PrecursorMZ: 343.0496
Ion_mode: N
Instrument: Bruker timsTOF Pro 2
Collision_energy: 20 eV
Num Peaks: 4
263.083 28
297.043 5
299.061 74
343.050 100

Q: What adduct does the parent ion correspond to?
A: [M-H]-
Q: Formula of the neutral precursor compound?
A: C17H13ClN2O4
Q: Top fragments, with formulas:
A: 299.061 C16H12ClN2O2-, 297.043 C16H10ClN2O2-, 263.083 C16H11N2O2-
Q: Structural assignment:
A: O=C1CCc2cc(C(=O)Nc3cc(Cl)cc(C(=O)O)c3)ccc2N1
